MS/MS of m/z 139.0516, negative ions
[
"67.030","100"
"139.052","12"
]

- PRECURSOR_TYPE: [M-H]-
- Suggest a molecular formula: C6H8N2O2
- Which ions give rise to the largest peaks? 67.030 C3H3N2-
- Class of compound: Azoles
- Resolved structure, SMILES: O=C(O)CCn1ccnc1
- Instrument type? Orbitrap ID-X
- Collision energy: 15% (normalized)
